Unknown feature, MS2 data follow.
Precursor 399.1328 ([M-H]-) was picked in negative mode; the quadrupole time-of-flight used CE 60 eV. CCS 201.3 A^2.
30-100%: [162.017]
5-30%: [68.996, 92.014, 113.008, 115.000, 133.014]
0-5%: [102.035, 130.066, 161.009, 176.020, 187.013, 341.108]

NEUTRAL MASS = 400.1399
PRECURSOR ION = C22H18F3N2O2-
FRAGMENTS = 162.017 C6H3F3NO-; 133.014 C5H2F3N-; 92.014 C5H2NO-
FORMULA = C22H19F3N2O2
GROUPS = amide; benzene ring; pyridine; trifluoromethyl
SMILES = Cc1ccc(C(NC(=O)c2ccc(C(F)(F)F)[nH]c2=O)c2ccccc2)cc1C
